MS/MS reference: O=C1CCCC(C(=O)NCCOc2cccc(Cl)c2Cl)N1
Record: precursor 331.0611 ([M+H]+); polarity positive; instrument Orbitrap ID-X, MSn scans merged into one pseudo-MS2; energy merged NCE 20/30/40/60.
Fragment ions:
S [> 30 %]: 44.049 [C2H6N+] 55.018 [C3H3O+] 98.060 [C5H8NO+] 206.013 [C8H10Cl2NO+]. M [5–30 %]: 70.065 [C4H8N+] 72.044 [C3H6NO+] 169.097 [C8H13N2O2+] 331.061 [C14H17Cl2N2O3+].
